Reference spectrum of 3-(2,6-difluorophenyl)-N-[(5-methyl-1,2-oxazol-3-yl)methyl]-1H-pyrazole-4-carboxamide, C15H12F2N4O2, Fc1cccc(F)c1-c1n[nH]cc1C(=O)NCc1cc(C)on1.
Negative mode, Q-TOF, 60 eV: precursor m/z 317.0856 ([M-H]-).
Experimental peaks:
ProductMz	INTENSITY	label
187.0354	9
187.0311	5	C10H4FN2O-
186.0471	21	C10H5FN3-
186.0241	9
179.0398	8
158.0183	4
158.0159	13
157.0206	6	C9H2FN2-
138.0207	6	C9H2N2-
136.0222	4
130.0261	7
130.0223	46
120.0254	13
90.0097	5	C4N3-
82.0303	100	C4H4NO-
65.9988	16	C3NO-
CCS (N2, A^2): 172.6
